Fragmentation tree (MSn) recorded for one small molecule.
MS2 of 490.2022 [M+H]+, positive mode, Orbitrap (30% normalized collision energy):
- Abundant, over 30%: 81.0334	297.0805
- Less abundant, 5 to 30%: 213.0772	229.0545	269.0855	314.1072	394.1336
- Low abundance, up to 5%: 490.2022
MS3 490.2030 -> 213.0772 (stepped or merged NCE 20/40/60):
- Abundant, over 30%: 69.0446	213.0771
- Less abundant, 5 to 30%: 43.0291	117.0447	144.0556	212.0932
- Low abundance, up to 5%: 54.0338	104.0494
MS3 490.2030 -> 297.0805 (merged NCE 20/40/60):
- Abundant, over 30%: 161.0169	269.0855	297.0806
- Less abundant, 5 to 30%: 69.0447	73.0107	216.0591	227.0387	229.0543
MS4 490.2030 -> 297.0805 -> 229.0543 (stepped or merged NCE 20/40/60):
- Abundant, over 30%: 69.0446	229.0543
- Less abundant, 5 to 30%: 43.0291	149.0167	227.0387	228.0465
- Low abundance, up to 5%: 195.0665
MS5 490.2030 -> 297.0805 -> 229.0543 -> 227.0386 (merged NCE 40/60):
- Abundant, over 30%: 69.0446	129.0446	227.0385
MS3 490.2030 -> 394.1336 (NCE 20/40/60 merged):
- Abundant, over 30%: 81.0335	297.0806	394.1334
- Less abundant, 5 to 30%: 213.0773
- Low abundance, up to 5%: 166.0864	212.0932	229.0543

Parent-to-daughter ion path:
C25H28N7O2S+ -(C10H15N3O)-> C15H13N4OS+ -(C4H4O)-> C11H9N4S+ -(H2)-> C11H7N4S+
C25H28N7O2S+ -(C5H8N2)-> C20H20N5O2S+
Q: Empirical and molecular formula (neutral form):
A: C25H27N7O2S
Q: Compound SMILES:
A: CCC(Sc1nc2ccccc2c2nc(CCn3nc(C)cc3C)nn12)C(=O)NCc1ccco1
